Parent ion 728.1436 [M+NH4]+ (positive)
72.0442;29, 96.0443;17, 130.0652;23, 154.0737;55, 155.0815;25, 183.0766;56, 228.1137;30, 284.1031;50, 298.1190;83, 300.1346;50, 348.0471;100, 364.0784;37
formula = C31H30N6O6S4
diagnostic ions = 130.0652 = indolylmethyl (quinolinium)
class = Organoheterocyclic compounds > Indoles and derivatives > Pyrroloindoles
name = Chetomin
smiles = C1(=O)N(C)C2(CO)SSC13CC1(n4cc(CC56SSC(CO)(C(=O)N5C)N(C)C6=O)c5ccccc54)c4ccccc4NC1N3C2=O
main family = Chaetomiaceae
instrument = Orbitrap ID-X, MSn scans merged into one pseudo-MS2
collision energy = merged NCE 15/20/40/60
